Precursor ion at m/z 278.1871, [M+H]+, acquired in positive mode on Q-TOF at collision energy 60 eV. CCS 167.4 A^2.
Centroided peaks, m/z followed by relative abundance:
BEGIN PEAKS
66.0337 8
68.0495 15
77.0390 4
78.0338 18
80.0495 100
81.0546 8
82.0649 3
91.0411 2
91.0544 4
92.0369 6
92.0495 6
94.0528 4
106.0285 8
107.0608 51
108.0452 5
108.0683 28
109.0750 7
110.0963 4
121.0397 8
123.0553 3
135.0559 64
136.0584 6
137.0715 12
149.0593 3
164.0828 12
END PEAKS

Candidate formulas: C12H24FN3O3 (-1.2 ppm), C15H23N3O2 (+2.9 ppm), C12H27N3O2S (-9.3 ppm); 8 CHNOPSFCl formulas within 10 ppm
Identify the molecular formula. C15H23N3O2
Proposed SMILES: n1cc(C(=O)N2CCCCC(COC)C2)ccc1NC
